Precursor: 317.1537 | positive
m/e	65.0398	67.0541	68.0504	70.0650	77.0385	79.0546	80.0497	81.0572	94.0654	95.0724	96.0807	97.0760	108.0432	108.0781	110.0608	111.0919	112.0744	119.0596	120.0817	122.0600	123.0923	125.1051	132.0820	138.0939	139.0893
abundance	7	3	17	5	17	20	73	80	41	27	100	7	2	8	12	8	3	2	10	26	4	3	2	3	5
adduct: [M+H]+
neutral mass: 316.1457
candidate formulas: C14H24N2O4S (+2.4 ppm), C17H23F3S (-2.6 ppm), C19H21FO3 (-3.3 ppm); 44 CHNOPSFCl formulas within 10 ppm
formula: C14H24N2O4S
smiles: C(C)(Cc1c(C)noc1C)NS(=O)(=O)CCOCC1CC1
instrument: Bruker timsTOF Pro 2
collision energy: 60 eV
ccs: 168.5
